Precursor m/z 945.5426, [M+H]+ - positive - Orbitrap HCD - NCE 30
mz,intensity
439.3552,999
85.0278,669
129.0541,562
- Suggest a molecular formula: C48H80O18
- What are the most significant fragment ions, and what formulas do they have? 439.3552 C30H47O2+, 129.0541 C6H9O3+, 85.0278 C4H5O2+
- Which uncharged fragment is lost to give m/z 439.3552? C18H34O16
- Structure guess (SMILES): CC1OC(OC2C(COC3OC(CO)C(O)C(O)C3O)OC(OC3CCC4(C)C(CCC5(C)C4CC=C4C6CC(C)(C)CCC6(CO)C(O)CC45C)C3(C)CO)C(O)C2O)C(O)C(O)C1O
- Exam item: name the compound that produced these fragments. Nepasaikosaponin k
